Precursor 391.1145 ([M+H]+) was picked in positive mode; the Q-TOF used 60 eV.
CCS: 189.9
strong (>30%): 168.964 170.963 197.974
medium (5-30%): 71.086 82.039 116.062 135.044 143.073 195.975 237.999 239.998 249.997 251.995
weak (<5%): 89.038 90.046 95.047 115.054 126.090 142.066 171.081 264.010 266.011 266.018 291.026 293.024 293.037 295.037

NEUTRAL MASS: 390.1055
FORMULA: C18H23BrN4O
FRAGMENTS: 249.997 C10H9BrN3+, 237.999 C9H9BrN3+, 168.964 C7H6Br+, 135.044 C6H5N3O+, 90.046 C7H6+, 82.039 C3H4N3+, 71.086 C5H11+
SMILES: CCC(CC)C(=O)N1CCn2c(Cc3cccc(Br)c3)nnc2C1
